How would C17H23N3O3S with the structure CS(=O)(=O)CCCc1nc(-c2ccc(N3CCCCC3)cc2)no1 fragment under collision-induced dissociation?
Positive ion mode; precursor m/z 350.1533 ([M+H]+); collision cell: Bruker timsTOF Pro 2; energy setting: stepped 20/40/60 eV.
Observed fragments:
strong (>30%): 350.1541 243.1372
medium (5-30%): 187.1235 131.0609 187.0744 294.0910 203.1197 147.0556
weak (<5%): 121.0323 270.1606 202.1343 214.0978 146.0717 149.0271
